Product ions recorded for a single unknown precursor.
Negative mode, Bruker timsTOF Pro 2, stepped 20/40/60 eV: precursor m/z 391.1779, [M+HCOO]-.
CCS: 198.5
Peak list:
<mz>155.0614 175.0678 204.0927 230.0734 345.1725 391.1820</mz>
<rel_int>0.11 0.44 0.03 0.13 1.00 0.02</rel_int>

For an [M+HCOO]- ion, the uncharged species has mass 391.1779 - 44.9982 = 346.1797 Da.
Mass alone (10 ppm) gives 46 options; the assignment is C18H23FN4O2, error -2.3 ppm, RDBE 9.
My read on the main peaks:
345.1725 C18H22FN4O2-, loss of formic acid from the adduct (CH2O2)
230.0734 C12H9FN3O-, loss of C7H15NO3
204.0927 C11H11FN3-, loss of C8H13NO4
175.0678 C10H8FN2-, loss of C9H16N2O4
155.0614 C10H7N2-, loss of C9H17FN2O4
Substructures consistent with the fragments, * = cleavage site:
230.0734 *C(=O)NCc1ccc(-n2ccnc2C)c(F)c1
204.0927 *NCc1ccc(-n2ccnc2C)c(F)c1
175.0678 *c1ccc(-n2ccnc2C)c(F)c1
155.0614 *c1ccc(-n2ccnc2C)c(*)c1
Spectrum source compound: Cc1nccn1-c1ccc(CNC(=O)NC(C)C2CCCO2)cc1F, C18H23FN4O2.
